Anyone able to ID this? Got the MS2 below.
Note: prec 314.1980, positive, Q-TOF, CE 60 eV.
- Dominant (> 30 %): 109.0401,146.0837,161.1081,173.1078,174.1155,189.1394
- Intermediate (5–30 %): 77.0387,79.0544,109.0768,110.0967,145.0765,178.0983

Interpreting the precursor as [M+H]+ gives M = 314.1980 - 1.0073, i.e. 313.1907 Da.
17 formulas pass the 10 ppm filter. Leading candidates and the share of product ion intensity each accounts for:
C17H23N5O +1.5 ppm, 100%
C14H24FN5O2 -2.2 ppm, 87%
C15H28N3O2P -3.8 ppm, 87%
Best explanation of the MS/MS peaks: C17H23N5O (+1.5 ppm, RDBE 9).
Major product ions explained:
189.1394 C12H17N2+, loss of C5H7N3O
174.1155 C11H14N2+, loss of C6H10N3O
173.1078 C11H13N2+, loss of C6H11N3O
161.1081 C10H13N2+, loss of C7H11N3O
146.0837 C9H10N2+, loss of C8H14N3O
Hence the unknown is COc1ccnc(N2CCCC2c2nc3c(n2C)CCCC3)n1, corresponding to C17H23N5O.
